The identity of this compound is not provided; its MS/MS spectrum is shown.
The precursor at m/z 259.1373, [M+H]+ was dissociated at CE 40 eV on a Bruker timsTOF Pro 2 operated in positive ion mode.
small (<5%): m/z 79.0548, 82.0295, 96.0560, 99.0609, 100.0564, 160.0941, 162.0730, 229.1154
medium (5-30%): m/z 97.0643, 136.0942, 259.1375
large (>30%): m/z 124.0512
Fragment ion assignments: 136.0942 C6H12F2N+, 124.0512 C5H6N3O+, 97.0643 C6H9O+. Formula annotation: C11H16F2N4O. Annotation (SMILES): FC(F)C1CCN(C(=O)Cc2cnnn2C)CC1.
